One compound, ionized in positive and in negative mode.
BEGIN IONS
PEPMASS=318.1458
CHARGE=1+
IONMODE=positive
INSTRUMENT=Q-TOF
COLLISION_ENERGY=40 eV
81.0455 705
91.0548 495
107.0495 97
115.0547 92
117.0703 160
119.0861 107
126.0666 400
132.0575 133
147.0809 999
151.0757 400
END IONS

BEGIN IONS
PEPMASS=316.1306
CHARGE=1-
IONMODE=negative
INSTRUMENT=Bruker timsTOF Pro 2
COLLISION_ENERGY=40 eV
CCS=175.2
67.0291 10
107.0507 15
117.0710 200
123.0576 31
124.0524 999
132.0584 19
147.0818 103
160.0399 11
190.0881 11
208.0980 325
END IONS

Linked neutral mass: 317.1385 from 318.1458 as [M+H]+, 317.1379 from 316.1306 as [M-H]-
Formula: C16H19N3O4
Fragments: from the [M+H]+ precursor, 151.0757 C9H11O2+; 147.0809 C10H11O+; 126.0666 C5H8N3O+; 91.0548 C7H7+; 81.0455 C4H5N2+
Smiles: COc1cccc(C(C)(CC(=O)O)NC(=O)Cn2cccn2)c1
